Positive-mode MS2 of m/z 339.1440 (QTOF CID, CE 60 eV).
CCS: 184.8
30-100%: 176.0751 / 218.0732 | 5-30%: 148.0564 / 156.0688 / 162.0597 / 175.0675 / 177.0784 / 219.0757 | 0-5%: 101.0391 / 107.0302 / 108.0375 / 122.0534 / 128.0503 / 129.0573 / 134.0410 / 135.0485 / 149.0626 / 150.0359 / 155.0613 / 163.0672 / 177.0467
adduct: [M+H]+
neutral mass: 338.1354
precursor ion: C16H18F3N4O+
fragments: 218.0732 C11H9FN3O+; 176.0751 C7H10F2N2O+; 175.0675 C7H9F2N2O+; 162.0597 C6H8F2N2O+; 156.0688 C10H8N2+; 155.0613 C7H8FN2O+; 148.0564 C6H8F2NO+; 128.0503 C6H7FNO+
formula: C16H17F3N4O
rdbe: 9
groups: urea; benzene ring; pyrrolidine; imidazole; aryl fluoride
smiles: O=C(NCc1ccc(-n2ccnc2)c(F)c1)N1CCCC1C(F)F
